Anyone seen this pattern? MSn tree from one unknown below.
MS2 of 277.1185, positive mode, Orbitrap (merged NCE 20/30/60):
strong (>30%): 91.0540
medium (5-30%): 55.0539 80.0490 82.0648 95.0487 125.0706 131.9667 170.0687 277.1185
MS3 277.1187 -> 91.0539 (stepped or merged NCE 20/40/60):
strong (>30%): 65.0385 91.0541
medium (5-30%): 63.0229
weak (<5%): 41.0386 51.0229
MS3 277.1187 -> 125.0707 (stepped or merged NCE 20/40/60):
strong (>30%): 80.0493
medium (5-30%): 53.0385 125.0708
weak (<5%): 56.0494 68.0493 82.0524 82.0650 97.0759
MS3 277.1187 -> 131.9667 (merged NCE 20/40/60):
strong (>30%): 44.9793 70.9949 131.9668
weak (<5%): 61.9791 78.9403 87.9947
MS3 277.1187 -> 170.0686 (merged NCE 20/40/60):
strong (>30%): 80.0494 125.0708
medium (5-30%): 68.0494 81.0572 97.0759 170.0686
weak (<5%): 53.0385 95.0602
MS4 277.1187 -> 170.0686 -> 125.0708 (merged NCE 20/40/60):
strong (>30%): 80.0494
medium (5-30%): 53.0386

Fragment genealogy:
C14H17N2O4+ -(C7H10N2O4)-> C7H7+
C14H17N2O4+ -(C8H8O3)-> C6H9N2O+
C14H17N2O4+ -(C7H7O)-> C7H10N2O3+ -(CHO2)-> C6H9N2O+
1. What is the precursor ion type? [M+H]+
2. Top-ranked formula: C14H16N2O4
3. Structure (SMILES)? O=C(O)C1CCC2CN1C(=O)N2OCc1ccccc1
